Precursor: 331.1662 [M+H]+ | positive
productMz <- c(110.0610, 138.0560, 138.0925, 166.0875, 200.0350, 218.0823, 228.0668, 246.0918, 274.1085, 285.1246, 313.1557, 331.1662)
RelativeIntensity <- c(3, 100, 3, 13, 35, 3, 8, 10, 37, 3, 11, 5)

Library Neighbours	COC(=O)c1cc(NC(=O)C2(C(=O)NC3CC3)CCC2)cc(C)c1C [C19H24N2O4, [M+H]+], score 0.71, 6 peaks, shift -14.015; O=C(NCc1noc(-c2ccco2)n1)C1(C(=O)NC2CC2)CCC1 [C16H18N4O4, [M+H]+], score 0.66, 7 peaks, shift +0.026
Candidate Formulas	C11H28ClN4O3P (+0.5 ppm), C18H22N2O4 (+2.9 ppm), C16H19FN6O (-4.6 ppm), C13H23ClN6O2 (+5.5 ppm), C18H23ClN4 (-6.7 ppm); 47 CHNOPSFCl formulas within 10 ppm
Formula	C18H22N2O4
Fragments	313.1557 C18H21N2O3+; 285.1246 C16H17N2O3+; 274.1085 C15H16NO4+; 228.0668 C13H10NO3+; 166.0875 C9H12NO2+; 138.0560 C7H8NO2+
Smiles	CCOC(=O)c1cccc(NC(=O)C2(C(=O)NC3CC3)CCC2)c1
Instrument	Bruker timsTOF Pro 2
Collision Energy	20 eV
Ccs	187.3
